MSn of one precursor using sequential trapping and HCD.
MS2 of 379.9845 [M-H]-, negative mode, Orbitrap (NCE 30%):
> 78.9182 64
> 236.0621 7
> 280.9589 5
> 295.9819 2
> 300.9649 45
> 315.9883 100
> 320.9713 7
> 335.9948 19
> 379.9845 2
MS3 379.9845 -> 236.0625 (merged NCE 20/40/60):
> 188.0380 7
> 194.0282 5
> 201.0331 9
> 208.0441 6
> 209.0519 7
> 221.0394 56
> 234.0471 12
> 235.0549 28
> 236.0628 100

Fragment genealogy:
C15H9BrF2N3O2- -(CH2BrFO2)-> C14H7FN3-
- Top-ranked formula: C15H10BrF2N3O2
- Structure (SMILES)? c1(Nc2c(C(=O)O)cc3c(ncn3C)c2F)ccc(Br)cc1F
